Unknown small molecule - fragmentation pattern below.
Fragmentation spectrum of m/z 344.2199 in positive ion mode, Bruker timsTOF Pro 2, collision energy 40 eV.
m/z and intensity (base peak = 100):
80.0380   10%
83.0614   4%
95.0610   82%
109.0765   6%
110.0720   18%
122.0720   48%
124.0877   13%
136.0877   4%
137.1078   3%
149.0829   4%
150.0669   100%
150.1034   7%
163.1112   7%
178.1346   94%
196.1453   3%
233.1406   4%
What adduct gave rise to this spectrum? [M+H]+. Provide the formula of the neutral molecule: C17H25N7O. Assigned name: N-[1-(1,3-dimethyl-1H-pyrazol-5-yl)piperidin-3-yl]-5-(dimethylamino)pyrazine-2-carboxamide. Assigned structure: Cc1cc(N2CCCC(NC(=O)c3cnc(N(C)C)cn3)C2)n(C)n1.
